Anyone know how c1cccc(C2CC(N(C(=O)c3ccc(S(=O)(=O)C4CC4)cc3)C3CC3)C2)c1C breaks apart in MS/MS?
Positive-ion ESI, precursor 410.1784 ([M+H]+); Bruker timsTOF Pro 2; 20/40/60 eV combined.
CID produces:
91.055: 10 <C7H7+>
105.070: 32 <C8H9+>
117.070: 18 <C9H9+>
121.029: 13
130.078: 25 <C10H10+>
145.102: 100 <C11H13+>
209.027: 38 <C10H9O3S+>
410.179: 16 <C24H28NO3S+>
CCS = 210.8
